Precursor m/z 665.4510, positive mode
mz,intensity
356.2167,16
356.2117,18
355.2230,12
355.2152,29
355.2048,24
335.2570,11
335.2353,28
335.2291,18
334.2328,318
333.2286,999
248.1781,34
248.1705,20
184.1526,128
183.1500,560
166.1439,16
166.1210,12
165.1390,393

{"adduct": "[2M+H]+", "neutral_mass": "332.2212", "formula": "C18H28N4O2", "fragments": "333.2286 C18H29N4O2+, 248.1781 C14H22N3O+, 183.1500 C10H19N2O+, 165.1390 C10H17N2+", "rdbe": "7", "smiles": "Cc1c(CCC(=O)N2CCCCC2CN2CCCC2=O)cnn1C", "instrument": "Bruker timsTOF Pro 2", "collision_energy": "20/40/60 eV combined", "ccs": "252.5"}
